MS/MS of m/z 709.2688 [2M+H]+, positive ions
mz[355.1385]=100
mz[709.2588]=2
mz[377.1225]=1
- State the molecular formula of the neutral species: C16H17F3N4O2
- MS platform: Bruker timsTOF Pro 2
- Collision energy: 20 eV
- CCS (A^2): 232.9
